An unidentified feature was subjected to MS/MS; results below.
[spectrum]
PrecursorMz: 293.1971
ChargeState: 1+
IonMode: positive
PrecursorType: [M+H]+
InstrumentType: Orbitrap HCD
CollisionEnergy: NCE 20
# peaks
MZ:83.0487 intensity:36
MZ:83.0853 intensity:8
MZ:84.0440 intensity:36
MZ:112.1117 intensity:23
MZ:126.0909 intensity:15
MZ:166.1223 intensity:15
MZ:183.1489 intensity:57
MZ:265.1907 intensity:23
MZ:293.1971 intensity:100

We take [M+H]+, so the intact neutral weighs 293.1971 - 1.0073 = 292.1898 Da.
7 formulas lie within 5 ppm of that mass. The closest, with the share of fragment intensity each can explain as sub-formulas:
C15H24N4O2 -0.4 ppm, 100%
C10H25ClN8 +2.6 ppm, 25%
C8H24N10S -2.7 ppm, 25%
C12H25FN4O3 -4.3 ppm, 93%
C8H21FN10O +4.9 ppm, 62%
Fragment-based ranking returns C15H24N4O2; error = -0.4 ppm, RDBE = 6.
Product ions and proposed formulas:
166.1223 C10H16NO+, loss of C5H9N3O
126.0909 C7H12NO+, loss of C8H13N3O
112.1117 C7H14N+, loss of C8H11N3O2
84.0440 C4H6NO+, loss of C11H19N3O
83.0853 C6H11+, loss of C9H14N4O2
83.0487 C5H7O+, loss of C10H18N4O
Structural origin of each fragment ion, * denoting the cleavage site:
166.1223 *C1CCN(C2CCCCC2)C1=O
126.0909 *C(=O)N(*)C1CCCCC1
112.1117 *CN(*)C1CCCCC1
84.0440 *C1CCN(*)C1=O
It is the C15H24N4O2 compound drawn as O=C1C(n2cc(CCCO)nn2)CCN1C1CCCCC1.
